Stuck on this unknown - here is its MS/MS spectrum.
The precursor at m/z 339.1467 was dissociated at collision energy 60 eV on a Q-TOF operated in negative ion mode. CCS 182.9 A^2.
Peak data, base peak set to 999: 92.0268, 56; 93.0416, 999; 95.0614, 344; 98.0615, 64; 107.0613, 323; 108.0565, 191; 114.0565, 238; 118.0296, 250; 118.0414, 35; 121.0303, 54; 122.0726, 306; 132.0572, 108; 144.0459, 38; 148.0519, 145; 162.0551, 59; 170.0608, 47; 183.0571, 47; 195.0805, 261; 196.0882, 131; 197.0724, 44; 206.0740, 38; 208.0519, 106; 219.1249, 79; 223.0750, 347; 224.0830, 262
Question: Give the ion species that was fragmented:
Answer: [M-H]-
Question: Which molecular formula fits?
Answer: C18H20N4O3
Question: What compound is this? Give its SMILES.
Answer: Cc1nccc(CNC(=O)C2CCCN2C(=O)c2ccccc2O)n1
